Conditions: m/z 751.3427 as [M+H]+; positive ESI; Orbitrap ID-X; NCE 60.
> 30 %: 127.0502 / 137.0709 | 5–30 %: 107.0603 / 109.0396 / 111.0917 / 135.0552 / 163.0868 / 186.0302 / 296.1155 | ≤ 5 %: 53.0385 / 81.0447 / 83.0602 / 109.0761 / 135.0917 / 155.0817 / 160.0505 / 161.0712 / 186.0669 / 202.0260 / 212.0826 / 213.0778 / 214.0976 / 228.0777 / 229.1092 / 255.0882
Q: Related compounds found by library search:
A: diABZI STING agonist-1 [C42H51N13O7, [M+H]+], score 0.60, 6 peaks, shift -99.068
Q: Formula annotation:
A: C37H42N12O6
Q: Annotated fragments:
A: 296.1155 C15H14N5O2+, 186.0302 C9H4N3O2+, 137.0709 C7H9N2O+, 135.0552 C7H7N2O+, 111.0917 C6H11N2+, 109.0396 C5H5N2O+, 107.0603 C6H7N2+, 83.0602 C4H7N2+
Q: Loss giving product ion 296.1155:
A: C22H29N7O4
Q: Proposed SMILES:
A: CCn1nc(C)cc1C(=O)Nc1nc2cc(C(N)=O)cc(OCCCO)c2n1CC=CCn1c(NC(=O)c2cc(C)nn2CC)nc2cc(C(N)=O)ccc21
Q: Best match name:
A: STING agonist-3
